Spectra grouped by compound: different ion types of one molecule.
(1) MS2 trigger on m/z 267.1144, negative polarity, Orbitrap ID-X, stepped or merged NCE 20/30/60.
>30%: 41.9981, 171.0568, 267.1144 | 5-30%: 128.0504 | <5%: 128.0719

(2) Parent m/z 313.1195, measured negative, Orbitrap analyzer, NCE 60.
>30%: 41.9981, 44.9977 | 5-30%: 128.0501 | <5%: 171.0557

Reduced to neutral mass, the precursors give 268.1217 from 267.1144 as [M-H]-, 268.1213 from 313.1195 as [M+HCOO]-.
1. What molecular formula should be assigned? C16H16N2O2
2. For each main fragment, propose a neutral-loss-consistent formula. from the [M-H]- precursor, 171.0568 C10H7N2O-, 128.0504 C9H6N-, 41.9981 CNO-
3. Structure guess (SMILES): O=C(NC1C=CC(CO)C1)c1cccc2cnccc12
